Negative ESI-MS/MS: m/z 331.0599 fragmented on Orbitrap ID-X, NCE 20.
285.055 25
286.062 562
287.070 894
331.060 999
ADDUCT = [M-H]-
FORMULA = C20H12O5
PRECURSOR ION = C20H11O5-
NEUTRAL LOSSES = CO2 (carbon dioxide) to 287.070
SMILES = O=C1OC2(c3ccc(O)cc3Oc3cc(O)ccc32)c2ccccc21
NAME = fluorescein
